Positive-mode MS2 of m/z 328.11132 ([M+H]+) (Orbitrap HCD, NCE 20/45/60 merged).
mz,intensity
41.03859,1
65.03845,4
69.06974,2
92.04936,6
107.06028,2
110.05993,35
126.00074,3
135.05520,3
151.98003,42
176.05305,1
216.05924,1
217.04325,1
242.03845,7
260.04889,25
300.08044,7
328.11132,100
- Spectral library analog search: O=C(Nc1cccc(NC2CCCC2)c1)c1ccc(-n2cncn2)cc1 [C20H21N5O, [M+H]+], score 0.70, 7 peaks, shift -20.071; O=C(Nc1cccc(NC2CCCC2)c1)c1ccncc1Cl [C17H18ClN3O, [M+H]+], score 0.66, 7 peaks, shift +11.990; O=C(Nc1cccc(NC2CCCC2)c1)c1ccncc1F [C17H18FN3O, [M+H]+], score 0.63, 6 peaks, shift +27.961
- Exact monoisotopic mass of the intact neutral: 327.1041
- Determine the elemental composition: C17H17N3O2S
- functional_groups: pyridine; thiophene; pyrimidine
- What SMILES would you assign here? O=c1c2sccc2n(CC2CCC2)c(=O)n1Cc1ccccn1
